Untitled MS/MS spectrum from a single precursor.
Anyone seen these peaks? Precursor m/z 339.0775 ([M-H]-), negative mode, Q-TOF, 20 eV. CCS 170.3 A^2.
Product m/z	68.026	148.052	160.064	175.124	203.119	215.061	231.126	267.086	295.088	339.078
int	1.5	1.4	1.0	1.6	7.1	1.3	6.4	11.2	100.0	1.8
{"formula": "C13H16N4O5S", "groups": "carboxylic acid; sulfonamide; piperidine; furan", "smiles": "Cc1cc(S(=O)(=O)N2CCCC(n3ccnn3)C2)oc1C(=O)O"}
